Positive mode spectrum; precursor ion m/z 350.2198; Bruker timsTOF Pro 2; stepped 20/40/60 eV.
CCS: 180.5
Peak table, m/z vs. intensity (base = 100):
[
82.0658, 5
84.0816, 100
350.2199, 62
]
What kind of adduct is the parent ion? [M+H]+. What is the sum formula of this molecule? C17H27N5O3. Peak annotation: 84.0816 C5H10N+; 82.0658 C5H8N+. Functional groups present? amide, tertiary amine, piperazine, pyrrolidine, pyrazole. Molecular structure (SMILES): CCOc1cc(C(=O)N2CCN(C(=O)C3CCCN3C)CC2C)n[nH]1.
